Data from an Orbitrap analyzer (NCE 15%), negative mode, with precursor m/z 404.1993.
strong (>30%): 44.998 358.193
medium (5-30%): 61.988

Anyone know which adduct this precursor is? [M+HCOO]-. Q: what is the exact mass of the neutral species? 359.2009. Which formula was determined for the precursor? C21H27FN3O4-. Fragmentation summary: 358.193 C20H25FN3O2-. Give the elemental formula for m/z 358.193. C20H25FN3O2-. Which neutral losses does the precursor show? CH2O2 (formic acid from the adduct) to 358.193. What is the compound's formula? C20H26FN3O2. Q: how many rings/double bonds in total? 9. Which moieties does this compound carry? amide, alcohol, benzene ring, pyrrolidine, pyrazole, aryl fluoride. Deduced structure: Cc1n[nH]c(C)c1CCC(=O)N1CCC(CO)(Cc2ccc(F)cc2)C1.
